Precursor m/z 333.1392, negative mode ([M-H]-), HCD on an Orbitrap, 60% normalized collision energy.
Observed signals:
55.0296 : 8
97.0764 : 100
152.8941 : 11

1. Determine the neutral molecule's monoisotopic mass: 334.1463
2. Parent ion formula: C16H21N4O2S-
3. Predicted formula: C16H22N4O2S
4. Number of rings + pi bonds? 8
5. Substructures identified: amide; methoxy; thioether; benzene ring
6. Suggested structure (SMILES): CCCCn1c(CNC(=O)c2ccc(OC)cc2)nnc1SC
